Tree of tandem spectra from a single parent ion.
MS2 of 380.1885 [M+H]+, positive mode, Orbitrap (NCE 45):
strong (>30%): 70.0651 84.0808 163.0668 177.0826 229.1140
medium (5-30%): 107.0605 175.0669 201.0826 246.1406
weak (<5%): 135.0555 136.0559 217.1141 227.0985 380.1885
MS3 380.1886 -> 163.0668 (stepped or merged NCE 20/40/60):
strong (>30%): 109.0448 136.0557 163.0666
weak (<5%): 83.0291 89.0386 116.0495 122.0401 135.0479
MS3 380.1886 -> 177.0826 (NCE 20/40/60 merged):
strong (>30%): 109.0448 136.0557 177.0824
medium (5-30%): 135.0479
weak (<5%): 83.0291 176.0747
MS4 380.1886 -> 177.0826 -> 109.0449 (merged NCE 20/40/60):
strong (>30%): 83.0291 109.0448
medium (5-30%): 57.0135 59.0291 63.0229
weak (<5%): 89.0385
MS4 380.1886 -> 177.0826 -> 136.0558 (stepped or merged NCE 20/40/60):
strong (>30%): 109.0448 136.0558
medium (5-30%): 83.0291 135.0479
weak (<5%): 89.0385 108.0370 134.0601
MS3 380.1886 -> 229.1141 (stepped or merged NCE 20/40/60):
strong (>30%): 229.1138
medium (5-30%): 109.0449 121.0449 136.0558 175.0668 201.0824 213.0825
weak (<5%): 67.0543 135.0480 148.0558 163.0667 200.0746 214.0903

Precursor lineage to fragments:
C21H23FN5O+ -(C12H15N3O)-> C9H8FN2+
C21H23FN5O+ -(C11H13N3O)-> C10H10FN2+ -(C2H3N)-> C8H7FN+
C21H23FN5O+ -(C7H9N3O)-> C14H14FN2+
1. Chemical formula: C21H22FN5O
2. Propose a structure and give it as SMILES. O=C(CCc1cncnc1)N1CCCCC1c1ncc(-c2cccc(F)c2)[nH]1
